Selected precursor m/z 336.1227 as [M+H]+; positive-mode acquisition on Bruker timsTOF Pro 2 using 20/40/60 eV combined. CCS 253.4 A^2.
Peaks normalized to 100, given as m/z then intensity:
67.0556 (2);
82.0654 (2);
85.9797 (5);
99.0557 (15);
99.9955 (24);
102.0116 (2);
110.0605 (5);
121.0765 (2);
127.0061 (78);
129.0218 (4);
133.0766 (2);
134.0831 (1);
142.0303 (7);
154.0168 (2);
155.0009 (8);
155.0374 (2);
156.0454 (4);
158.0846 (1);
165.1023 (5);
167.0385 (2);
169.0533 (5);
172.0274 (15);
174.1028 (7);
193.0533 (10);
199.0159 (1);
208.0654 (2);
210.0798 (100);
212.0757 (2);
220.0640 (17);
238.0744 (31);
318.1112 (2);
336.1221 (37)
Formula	C15H18ClN5O2
Groups	amide; pyrazole; pyrimidine; aryl chloride
Smiles	Cc1ncc(Cl)c(C(=O)NC2CCCC2Oc2cnn(C)c2)n1
Name	5-chloro-2-methyl-N-[(1S,2R)-2-[(1-methyl-1H-pyrazol-4-yl)oxy]cyclopentyl]pyrimidine-4-carboxamide
